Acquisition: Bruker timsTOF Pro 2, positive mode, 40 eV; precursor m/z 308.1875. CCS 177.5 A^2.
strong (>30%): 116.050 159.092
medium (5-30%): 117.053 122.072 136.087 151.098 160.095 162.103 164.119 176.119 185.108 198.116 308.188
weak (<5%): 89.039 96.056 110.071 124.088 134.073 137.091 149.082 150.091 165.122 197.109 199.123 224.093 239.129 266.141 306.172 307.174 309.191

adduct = [M+H]+
precursor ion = C18H22N5+
fragments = 164.119 C9H14N3+, 159.092 C10H11N2+, 116.050 C8H6N+
formula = C18H21N5
smiles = N#Cc1cccc(CN2CCCC(c3nncn3C3CC3)C2)c1
